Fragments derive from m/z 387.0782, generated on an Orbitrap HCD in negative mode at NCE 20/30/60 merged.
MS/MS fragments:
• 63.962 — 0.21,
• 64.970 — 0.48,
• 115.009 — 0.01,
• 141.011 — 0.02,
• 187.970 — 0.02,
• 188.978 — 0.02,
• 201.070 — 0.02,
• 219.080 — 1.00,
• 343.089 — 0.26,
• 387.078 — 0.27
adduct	[M-H]-
formula	C16H21ClN2O5S
smiles	Cc1c(Cl)cc(C(=O)O)cc1S(=O)(=O)NCC1(N2CCOCC2)CC1
name	3-chloro-4-methyl-5-({[1-(morpholin-4-yl)cyclopropyl]methyl}sulfamoyl)benzoic acid
